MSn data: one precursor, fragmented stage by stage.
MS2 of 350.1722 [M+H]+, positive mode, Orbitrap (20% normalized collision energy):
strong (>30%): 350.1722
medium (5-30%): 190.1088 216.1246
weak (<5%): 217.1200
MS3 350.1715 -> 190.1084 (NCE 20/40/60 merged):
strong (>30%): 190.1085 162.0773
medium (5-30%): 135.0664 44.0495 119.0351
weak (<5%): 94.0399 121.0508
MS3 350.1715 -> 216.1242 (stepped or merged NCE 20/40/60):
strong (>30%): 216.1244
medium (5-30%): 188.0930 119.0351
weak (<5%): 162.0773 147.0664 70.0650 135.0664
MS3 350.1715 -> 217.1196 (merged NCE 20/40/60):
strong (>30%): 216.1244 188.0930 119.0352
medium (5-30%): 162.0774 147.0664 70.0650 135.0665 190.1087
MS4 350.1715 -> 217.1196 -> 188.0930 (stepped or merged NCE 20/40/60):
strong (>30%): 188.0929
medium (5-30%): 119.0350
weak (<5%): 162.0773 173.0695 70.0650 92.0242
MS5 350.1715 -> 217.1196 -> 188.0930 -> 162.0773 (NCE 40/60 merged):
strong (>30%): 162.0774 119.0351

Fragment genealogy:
C18H20N7O+ -(C9H8N2O)-> C9H12N5+
C18H20N7O+ -(C7H6N2O)-> C11H14N5+
C18H20N7O+ -(C8H7NO)-> C10H13N6+ -(CH3N)-> C9H10N5+ -(C2H2)-> C7H8N5+
FORMULA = C18H19N7O
SMILES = CCn1cnc2c(N3CCN(c4nc5ccccc5o4)CC3)ncnc21
